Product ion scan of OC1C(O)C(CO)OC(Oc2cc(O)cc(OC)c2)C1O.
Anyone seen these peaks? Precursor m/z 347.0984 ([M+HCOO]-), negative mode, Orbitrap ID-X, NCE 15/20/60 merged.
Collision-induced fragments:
above 30% of base peak	139.040 [C7H7O3-],124.016 [C6H4O3-],301.091 [C13H17O8-]
5-30%	161.045 [C6H9O5-],44.998 [CHO2-]
below 5%	347.096,101.024 [C4H5O3-],71.014 [C3H3O2-]
